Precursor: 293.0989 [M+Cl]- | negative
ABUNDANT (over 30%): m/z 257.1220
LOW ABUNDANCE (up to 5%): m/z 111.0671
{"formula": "C11H16F2N4O", "fragments": "257.1220 C11H15F2N4O-", "rdbe": "5", "smiles": "CN(Cc1ncn[nH]1)C(=O)C1CCC(F)(F)CC1", "instrument": "Orbitrap ID-X", "collision_energy": "20% (normalized)"}
